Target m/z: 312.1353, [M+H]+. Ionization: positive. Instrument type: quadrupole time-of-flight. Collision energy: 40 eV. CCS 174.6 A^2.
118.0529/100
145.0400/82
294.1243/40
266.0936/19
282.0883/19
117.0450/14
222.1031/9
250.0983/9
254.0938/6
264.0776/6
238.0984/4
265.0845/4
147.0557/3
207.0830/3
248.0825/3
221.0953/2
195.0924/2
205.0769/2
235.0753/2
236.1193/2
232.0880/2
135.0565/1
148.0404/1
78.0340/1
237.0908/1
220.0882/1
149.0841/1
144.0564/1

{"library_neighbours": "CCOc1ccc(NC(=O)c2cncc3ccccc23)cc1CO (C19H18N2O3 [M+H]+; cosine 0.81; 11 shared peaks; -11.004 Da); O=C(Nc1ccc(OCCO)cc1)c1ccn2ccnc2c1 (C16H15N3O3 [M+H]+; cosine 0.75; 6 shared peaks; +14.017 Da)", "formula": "C17H17N3O3", "smiles": "CCOc1ccc(NC(=O)c2ccn3ccnc3c2)cc1CO"}
